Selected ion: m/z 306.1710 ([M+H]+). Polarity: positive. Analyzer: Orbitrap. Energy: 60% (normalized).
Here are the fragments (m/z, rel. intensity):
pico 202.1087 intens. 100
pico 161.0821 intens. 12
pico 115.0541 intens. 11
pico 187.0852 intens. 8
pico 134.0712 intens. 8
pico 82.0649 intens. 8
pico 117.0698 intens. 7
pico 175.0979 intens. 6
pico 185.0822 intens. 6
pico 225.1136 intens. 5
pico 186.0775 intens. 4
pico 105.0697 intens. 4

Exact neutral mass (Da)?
305.1640
Precursor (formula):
C18H20N5+
For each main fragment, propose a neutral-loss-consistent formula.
202.1087 C10H12N5+; 161.0821 C8H9N4+; 115.0541 C9H7+
Formula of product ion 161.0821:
C8H9N4+
How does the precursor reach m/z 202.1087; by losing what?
C8H8
Determine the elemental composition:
C18H19N5
Calc. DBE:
12
Substructure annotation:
benzene ring, pyrazole
Candidate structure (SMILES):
Cc1cc(C)n(-c2nccnc2N2CCc3ccccc3C2)n1
